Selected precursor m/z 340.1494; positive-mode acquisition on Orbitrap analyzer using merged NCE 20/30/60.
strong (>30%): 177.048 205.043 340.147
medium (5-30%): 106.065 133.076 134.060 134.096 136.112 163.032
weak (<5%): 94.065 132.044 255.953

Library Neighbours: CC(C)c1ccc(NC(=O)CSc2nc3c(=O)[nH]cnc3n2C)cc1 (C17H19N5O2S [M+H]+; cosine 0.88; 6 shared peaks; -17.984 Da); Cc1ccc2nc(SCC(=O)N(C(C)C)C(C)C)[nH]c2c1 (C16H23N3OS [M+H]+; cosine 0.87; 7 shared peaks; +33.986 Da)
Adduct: [M+NH4]+
Neutral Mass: 322.1154
Formula: C14H13F3N6
Precursor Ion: C14H17F3N7+
Groups: pyridine, trifluoromethyl
Smiles: CN(CCc1ccncc1)c1ccc2nnc(C(F)(F)F)n2n1
